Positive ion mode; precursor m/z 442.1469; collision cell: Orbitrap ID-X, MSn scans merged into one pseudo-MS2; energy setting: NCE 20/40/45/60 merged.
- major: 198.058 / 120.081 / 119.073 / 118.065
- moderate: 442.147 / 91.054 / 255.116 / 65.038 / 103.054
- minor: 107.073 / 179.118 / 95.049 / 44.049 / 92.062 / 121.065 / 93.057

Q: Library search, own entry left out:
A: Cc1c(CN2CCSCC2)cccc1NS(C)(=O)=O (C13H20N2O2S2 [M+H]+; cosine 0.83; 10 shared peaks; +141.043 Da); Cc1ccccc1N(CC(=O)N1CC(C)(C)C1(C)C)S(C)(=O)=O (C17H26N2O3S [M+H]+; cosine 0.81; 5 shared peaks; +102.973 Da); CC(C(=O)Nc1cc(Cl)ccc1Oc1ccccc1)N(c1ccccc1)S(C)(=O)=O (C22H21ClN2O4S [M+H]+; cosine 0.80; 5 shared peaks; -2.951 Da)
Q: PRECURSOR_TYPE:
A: [M+H]+
Q: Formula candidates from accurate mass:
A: C19H27N3O5S2 (+0.9 ppm), C17H19ClF3N9 (-1.8 ppm), C19H22ClF6N3 (-2.3 ppm), C12H30ClFN5O5PS (+4.2 ppm); 113 CHNOPSFCl formulas within 5 ppm
Q: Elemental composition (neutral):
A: C19H27N3O5S2
Q: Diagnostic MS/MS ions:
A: 91.054 = benzyl/tropylium
Q: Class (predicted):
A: Sulfanilides
Q: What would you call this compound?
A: Dofetilide
Q: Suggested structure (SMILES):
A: S(C)(=O)(=O)Nc1ccc(CCN(C)CCOc2ccc(NS(C)(=O)=O)cc2)cc1
